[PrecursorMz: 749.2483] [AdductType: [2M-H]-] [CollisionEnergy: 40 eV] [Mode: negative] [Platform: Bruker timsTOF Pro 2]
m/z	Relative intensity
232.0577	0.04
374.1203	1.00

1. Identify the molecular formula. C20H19F2NO4
2. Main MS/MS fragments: 232.0577 C13H8F2NO-
3. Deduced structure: O=C(O)CC1(NC(=O)c2ccc(-c3ccc(F)cc3)cc2F)CCOCC1
